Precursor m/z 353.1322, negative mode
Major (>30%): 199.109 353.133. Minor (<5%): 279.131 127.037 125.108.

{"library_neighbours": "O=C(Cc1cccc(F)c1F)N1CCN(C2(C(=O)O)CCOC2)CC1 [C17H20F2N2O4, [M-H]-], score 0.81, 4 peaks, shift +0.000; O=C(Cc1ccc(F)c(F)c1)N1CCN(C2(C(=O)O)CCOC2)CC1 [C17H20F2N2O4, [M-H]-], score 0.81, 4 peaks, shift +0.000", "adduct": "[M-H]-", "neutral_mass": "354.1391", "formula": "C17H20F2N2O4", "fragments": "279.131 C15H17F2N2O-; 199.109 C9H15N2O3-", "rdbe": "8", "smiles": "O=C(Cc1cc(F)ccc1F)N1CCN(C2(C(=O)O)CCOC2)CC1", "instrument": "Bruker timsTOF Pro 2", "collision_energy": "20 eV", "ccs": "185.6"}
